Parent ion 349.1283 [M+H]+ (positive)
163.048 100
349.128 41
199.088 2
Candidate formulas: C16H20ClF3N2O (-1.7 ppm), C17H15F3N4O (+3.5 ppm), C15H25Cl2F3O (-7.0 ppm), C13H22FN4O2PS (+7.2 ppm), C12H18F2N6O2S (+8.7 ppm); 88 CHNOPSFCl formulas within 10 ppm. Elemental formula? C17H15F3N4O. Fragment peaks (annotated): 163.048 C6H6F3N2+. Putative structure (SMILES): CN(Cc1nccn1CC(F)(F)F)C(=O)c1ccc2ccccc2n1. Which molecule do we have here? N-methyl-N-{[1-(2,2,2-trifluoroethyl)-1H-imidazol-2-yl]methyl}quinoline-2-carboxamide. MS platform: Bruker timsTOF Pro 2. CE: 20 eV. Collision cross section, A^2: 173.1.
